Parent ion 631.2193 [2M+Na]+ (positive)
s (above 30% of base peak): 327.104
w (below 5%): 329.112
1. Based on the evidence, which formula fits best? C12H15F3N4O2
2. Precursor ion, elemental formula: C24H30F6N8NaO4+
3. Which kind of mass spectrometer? Bruker timsTOF Pro 2
4. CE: 20 eV
5. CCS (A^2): 218.2
